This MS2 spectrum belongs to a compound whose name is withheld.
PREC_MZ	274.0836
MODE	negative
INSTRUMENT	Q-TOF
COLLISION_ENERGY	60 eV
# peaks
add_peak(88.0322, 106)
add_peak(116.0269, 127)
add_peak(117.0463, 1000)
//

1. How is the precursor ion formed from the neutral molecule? [M-H]-
2. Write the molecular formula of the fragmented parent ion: C13H12N3O4-
3. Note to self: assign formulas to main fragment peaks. 117.0463 C7H5N2-
4. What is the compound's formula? C13H13N3O4
5. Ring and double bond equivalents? 9
6. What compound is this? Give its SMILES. O=C(O)C1COCCN1C(=O)c1n[nH]c2ccccc12
